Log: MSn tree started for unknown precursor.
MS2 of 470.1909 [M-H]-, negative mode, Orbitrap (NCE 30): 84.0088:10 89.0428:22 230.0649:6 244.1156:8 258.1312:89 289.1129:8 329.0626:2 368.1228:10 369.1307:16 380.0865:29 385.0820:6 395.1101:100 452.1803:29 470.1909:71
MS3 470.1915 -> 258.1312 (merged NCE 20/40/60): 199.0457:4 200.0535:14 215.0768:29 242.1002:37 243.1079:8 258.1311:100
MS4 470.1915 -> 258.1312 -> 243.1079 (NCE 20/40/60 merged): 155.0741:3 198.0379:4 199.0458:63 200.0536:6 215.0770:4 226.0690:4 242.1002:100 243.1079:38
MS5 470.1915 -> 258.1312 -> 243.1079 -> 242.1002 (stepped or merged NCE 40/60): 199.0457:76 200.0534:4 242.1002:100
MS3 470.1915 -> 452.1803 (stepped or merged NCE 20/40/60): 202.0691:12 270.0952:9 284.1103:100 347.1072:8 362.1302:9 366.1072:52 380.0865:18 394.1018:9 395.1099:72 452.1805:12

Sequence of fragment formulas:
C27H33ClNO2S- -(C11H13ClO2)-> C16H20NS- -(CH3)-> C15H17NS- -(H)-> C15H16NS-
C27H33ClNO2S- -(H2O)-> C27H31ClNOS-
{"formula": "C27H34ClNO2S", "smiles": "CC(C)c1ccc2c(c1)c(SC(C)(C)C)c(CC(C)(C)C(=O)O)n2Cc1ccc(Cl)cc1"}
